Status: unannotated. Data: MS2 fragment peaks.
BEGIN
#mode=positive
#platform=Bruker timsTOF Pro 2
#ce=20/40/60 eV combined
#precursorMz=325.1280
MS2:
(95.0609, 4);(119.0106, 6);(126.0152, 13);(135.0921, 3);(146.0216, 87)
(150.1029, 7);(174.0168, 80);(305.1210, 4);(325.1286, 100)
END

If [M+H]+ is correct, the neutral compound is 325.1280 - 1.0073 = 324.1207 Da.
Accurate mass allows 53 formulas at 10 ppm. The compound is C15H15F3N4O (+2.9 ppm, 9 rings plus double bonds).
Major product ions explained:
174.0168 C7H3F3NO+, loss of C8H13N3
150.1029 C8H12N3+, loss of C7H4F3NO
146.0216 C6H3F3N+, loss of C9H13N3O
126.0152 C6H2F2N+, loss of C9H14FN3O
95.0609 C5H7N2+, loss of C10H9F3N2O
Parts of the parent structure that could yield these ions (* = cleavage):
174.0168 *C(=O)c1cnccc1C(F)(F)F
150.1029 *N1CCC(c2ccn[nH]2)CC1
146.0216 *c1cnccc1C(F)(F)F
Pretty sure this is O=C(c1cnccc1C(F)(F)F)N1CCC(c2ccn[nH]2)CC1 - formula checks out as C15H15F3N4O.
